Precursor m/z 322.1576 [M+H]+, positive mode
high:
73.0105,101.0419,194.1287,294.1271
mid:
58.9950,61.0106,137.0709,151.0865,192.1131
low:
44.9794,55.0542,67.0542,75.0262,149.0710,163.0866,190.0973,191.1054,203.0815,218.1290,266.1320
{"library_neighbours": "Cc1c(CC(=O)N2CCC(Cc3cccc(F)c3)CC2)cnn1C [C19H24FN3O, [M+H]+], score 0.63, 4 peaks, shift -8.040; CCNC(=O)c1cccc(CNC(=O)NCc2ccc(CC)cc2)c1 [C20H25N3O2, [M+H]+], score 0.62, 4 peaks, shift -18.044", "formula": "C16H23N3O2S", "smiles": "C(=O)(N1CCN(c2cncc(OC)c2)CC1)C1(SC)CCC1", "instrument": "Orbitrap ID-X", "collision_energy": "45% (normalized)"}
